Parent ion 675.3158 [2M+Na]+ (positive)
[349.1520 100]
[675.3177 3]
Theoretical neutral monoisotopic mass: 326.1630. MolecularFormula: C19H22N2O3. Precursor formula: C38H44N4NaO6+. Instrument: Bruker timsTOF Pro 2. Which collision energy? 20 eV. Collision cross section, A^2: 244.9.
